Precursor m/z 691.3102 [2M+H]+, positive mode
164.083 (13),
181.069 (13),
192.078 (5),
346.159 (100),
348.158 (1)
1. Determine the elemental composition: C18H23N3O2S
2. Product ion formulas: 192.078 C9H10N3O2+; 181.069 C10H13OS+; 164.083 C8H10N3O+
3. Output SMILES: CCCc1sc(C(=O)N2CCc3nn(C)c(=O)cc3C2)cc1CC
4. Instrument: Bruker timsTOF Pro 2
5. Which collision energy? stepped 20/40/60 eV
6. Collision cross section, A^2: 262.4
